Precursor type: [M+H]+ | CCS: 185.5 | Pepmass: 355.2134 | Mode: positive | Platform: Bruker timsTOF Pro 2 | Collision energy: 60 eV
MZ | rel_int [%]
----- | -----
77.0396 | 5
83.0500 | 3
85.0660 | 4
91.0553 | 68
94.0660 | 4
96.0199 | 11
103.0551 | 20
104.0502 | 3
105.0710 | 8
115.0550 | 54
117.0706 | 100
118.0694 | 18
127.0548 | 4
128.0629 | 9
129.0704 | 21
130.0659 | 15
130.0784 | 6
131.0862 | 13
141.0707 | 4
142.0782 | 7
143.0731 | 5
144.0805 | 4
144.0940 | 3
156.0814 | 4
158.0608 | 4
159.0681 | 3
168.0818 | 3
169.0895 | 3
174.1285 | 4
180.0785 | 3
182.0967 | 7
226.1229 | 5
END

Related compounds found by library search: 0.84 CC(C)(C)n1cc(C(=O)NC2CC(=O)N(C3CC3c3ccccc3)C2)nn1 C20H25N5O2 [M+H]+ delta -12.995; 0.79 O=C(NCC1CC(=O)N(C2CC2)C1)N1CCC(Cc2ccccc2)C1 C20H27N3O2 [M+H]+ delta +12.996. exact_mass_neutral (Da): 354.2056. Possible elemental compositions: C13H26N10S (-0.4 ppm), C20H26N4O2 (+1.5 ppm), C20H34OS2 (+2.9 ppm), C16H22N10 (+9.1 ppm), C25H26N2 (-9.8 ppm); 41 CHNOPSFCl formulas within 10 ppm. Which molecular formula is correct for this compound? C20H26N4O2. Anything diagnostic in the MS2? 91.0553 = benzyl/tropylium. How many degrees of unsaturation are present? 10. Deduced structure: CC1(C)CC(c2ccccc2)N(C(=O)c2cn(C3CCOCC3)nn2)C1.
